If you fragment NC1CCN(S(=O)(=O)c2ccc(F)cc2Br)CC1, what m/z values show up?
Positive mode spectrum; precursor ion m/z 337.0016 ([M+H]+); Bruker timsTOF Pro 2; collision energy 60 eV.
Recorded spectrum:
• 94.0216(39) (C6H3F+)
• 152.9342(4)
• 160.9407(18)
• 172.9402(100) (C6H3BrF+)
• 188.9356(11)
• 200.9465(20)
CCS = 163.2
